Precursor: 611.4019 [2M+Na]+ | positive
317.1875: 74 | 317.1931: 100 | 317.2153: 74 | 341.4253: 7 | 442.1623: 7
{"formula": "C15H26N4O2", "precursor_ion": "C30H52N8NaO4+", "instrument": "Bruker timsTOF Pro 2", "collision_energy": "60 eV", "ccs": "262.0"}
